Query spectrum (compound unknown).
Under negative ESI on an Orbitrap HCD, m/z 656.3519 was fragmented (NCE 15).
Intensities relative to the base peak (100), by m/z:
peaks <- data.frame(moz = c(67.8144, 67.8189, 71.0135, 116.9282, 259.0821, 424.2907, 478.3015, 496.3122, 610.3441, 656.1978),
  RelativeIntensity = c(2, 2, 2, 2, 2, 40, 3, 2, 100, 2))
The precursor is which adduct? [M+HCOO]-. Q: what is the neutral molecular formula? C29H49N5O9. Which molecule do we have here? Destruxin Ed1. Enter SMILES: CCC(C)C1NC(=O)C2CCCN2C(=O)C(CC(O)CO)OC(=O)CCNC(=O)C(C)N(C)C(=O)C(C(C)C)N(C)C1=O. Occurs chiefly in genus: Metarhizium.
